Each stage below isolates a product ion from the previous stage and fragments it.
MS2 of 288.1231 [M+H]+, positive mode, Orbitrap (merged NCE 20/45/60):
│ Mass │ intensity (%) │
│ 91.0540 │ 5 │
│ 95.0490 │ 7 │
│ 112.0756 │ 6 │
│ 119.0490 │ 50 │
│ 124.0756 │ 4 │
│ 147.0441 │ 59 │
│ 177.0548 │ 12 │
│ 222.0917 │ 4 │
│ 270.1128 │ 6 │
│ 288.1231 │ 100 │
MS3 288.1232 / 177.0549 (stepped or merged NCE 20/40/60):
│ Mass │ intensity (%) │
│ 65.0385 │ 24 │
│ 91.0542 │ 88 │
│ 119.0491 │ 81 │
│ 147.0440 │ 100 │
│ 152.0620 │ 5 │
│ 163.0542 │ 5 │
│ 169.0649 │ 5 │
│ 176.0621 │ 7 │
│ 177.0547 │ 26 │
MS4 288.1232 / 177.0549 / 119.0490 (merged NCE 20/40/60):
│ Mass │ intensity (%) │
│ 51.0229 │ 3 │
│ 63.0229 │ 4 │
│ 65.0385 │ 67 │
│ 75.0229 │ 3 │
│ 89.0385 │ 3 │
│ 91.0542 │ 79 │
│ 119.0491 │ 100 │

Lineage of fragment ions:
C16H18NO4+, minus C6H9NO gives C10H9O3+, minus C2H2O2 gives C8H7O+
formula: C16H17NO4
class: Amaryllidaceae alkaloids / Lycorine-type amaryllidaceae alkaloids
smiles: OC1C=C2CCN3Cc4cc5c(cc4C(C1O)C23)OCO5
name: lycorine
main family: Amaryllidaceae
